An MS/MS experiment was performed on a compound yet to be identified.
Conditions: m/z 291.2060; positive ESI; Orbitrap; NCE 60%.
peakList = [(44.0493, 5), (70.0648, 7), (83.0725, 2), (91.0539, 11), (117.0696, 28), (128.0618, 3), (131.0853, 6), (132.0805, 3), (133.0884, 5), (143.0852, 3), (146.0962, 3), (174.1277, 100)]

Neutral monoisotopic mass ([M+H]+): 291.2060 - 1.0073 = 290.1987 Da
We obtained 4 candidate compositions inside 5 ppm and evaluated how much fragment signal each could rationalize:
C12H27ClN6 +0.5 ppm, 8%
C17H26N2O2 -2.4 ppm, 100%
C10H23FN8O +2.9 ppm, 14%
C10H26N8S -4.8 ppm, 8%
Taking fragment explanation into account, C17H26N2O2 ranks highest (-2.4 ppm; RDBE 6).
Peak-by-peak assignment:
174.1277 C12H16N+, loss of C5H11NO2
143.0852 C11H11+, loss of C6H16N2O2
133.0884 C9H11N+, loss of C8H16NO2
131.0853 C10H11+, loss of C7H16N2O2
117.0696 C9H9+, loss of C8H18N2O2
91.0539 C7H7+, loss of C10H20N2O2; benzyl/tropylium
70.0648 C4H8N+, loss of C13H19NO2
44.0493 C2H6N+, loss of C15H21NO2
Record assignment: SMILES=CN1CC(NC(=O)OC(C)(C)C)CC(c2ccccc2)C1; formula=C17H26N2O2
A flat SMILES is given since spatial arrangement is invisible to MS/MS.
